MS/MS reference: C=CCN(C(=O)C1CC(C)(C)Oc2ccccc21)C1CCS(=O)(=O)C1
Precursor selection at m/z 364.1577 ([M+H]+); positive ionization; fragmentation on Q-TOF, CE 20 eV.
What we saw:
Tall: 161.0973 [C11H13O+] 176.0742 [C7H14NO2S+] 364.1553 [C19H26NO4S+]. Medium: 119.0505 [C8H7O+] 179.0282 190.0984 [C12H14O2+] 310.1401. Short: 240.0914 241.1814 242.1718.
Ion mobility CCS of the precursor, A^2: 190.6
